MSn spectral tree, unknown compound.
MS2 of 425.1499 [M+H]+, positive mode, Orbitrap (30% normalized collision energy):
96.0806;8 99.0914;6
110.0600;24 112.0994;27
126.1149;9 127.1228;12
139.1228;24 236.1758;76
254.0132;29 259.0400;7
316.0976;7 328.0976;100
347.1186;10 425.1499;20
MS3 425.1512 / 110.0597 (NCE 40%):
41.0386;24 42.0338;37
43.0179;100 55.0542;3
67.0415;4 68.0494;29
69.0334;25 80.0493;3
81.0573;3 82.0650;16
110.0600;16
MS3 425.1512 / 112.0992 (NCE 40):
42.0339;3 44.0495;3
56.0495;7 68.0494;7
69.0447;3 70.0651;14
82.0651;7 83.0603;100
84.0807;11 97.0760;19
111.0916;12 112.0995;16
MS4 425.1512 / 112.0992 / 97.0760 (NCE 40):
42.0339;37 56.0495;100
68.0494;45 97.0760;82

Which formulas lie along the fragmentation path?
C20H27Cl2N4O2+, minus C14H19Cl2N3O gives C6H8NO+
C20H27Cl2N4O2+, minus C14H15Cl2N2O2 gives C6H12N2+, minus CH3 gives C5H9N2+
{"formula": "C20H26Cl2N4O2", "smiles": "Cc1nc(CN2CCCN(C(C)C(=O)Nc3cccc(Cl)c3Cl)CC2)oc1C"}
